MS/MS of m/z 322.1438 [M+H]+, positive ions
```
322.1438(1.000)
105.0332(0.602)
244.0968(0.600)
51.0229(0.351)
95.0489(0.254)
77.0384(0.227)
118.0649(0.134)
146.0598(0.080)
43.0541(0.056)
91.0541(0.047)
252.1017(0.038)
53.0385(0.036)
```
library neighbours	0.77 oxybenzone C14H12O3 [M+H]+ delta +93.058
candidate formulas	C20H19NO3 (+0.1 ppm), C15H20ClN5O (+2.8 ppm), C14H25Cl2N3O (-2.9 ppm), C9H22ClF2N5O3 (-4.4 ppm); 21 CHNOPSFCl formulas within 5 ppm
formula	C20H19NO3
fragments	244.0968 C14H14NO3+; 118.0649 C8H8N+; 105.0332 C7H5O+; 77.0384 C6H5+; 51.0229 C4H3+
class	Organic oxygen compounds / Organooxygen compounds
smiles	Cc1c(C(=O)c2ccccc2)oc2cc(NC(=O)C(C)C)ccc12
instrument	Orbitrap ID-X, MSn scans merged into one pseudo-MS2
collision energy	merged NCE 20/40/45/60
